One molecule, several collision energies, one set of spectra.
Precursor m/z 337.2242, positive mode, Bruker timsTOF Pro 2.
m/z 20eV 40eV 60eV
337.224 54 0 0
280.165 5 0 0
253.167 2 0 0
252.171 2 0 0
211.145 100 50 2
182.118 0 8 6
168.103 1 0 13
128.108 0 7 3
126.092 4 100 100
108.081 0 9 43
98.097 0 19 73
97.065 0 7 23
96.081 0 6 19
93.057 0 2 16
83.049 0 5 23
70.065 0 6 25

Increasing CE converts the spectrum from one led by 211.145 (C11H19N2O2+) to one led by 126.092 (C7H12NO+).
Name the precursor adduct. [M+H]+
Assign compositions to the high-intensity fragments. 211.145 C11H19N2O2+; 168.103 C9H14NO2+; 126.092 C7H12NO+; 108.081 C7H10N+; 98.097 C6H12N+; 97.065 C6H9O+; 96.081 C6H10N+; 93.057 C6H7N+
Candidate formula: C17H28N4O3
Assigned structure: C1CC1NC(=O)C(O)C1CCN(Cc2noc(CCCC)n2)CC1
